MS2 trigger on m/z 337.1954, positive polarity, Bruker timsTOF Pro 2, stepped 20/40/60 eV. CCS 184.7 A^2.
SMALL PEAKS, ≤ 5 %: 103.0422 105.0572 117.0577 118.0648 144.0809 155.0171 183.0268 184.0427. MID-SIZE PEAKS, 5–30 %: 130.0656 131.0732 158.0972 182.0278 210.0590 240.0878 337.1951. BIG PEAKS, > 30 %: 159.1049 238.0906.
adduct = [M+H]+
neutral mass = 336.1871
precursor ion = C18H29N2O2S+
fragments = 238.0906 C12H16NO2S+, 159.1049 C11H13N+, 131.0732 C9H9N+
formula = C18H28N2O2S
rdbe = 6
groups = tertiary amine, aniline nitrogen, benzene ring, piperidine
smiles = CS(=O)(=O)c1ccc(N2CCCC(N3CCCCCC3)C2)cc1
